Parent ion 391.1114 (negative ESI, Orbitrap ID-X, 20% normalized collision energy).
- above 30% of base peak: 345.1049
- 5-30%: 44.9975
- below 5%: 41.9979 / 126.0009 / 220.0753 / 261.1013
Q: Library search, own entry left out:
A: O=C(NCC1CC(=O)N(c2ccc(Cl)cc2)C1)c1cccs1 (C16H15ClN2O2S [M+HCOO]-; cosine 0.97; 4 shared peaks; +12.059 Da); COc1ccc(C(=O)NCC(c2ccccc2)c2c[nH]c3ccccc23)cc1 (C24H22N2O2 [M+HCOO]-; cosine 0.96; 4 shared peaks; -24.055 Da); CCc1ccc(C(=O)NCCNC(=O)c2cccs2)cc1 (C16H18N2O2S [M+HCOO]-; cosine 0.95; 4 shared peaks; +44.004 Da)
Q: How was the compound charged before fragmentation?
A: [M+HCOO]-
Q: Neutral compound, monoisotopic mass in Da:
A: 346.1140
Q: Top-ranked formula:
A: C21H18N2OS
Q: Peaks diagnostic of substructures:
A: 41.9979 = cyanate
Q: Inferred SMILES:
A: O=C(NCC(c1ccccc1)c1c[nH]c2ccccc12)c1cccs1
